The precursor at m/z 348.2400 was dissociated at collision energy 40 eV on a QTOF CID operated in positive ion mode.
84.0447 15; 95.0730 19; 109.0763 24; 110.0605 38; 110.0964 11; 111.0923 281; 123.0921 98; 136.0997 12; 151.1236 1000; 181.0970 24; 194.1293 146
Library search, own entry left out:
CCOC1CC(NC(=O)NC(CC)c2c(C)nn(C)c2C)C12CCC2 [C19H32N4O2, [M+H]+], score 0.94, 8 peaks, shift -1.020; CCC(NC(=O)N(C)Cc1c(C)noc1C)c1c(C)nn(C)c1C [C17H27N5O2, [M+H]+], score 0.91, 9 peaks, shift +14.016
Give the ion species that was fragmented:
[M+H]+
Neutral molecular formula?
C18H29N5O2
SMILES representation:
CCc1noc(CC)c1CNC(=O)NC(CC)c1c(C)nn(C)c1C
Compound:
3-[(3,5-diethyl-1,2-oxazol-4-yl)methyl]-1-[1-(1,3,5-trimethyl-1H-pyrazol-4-yl)propyl]urea
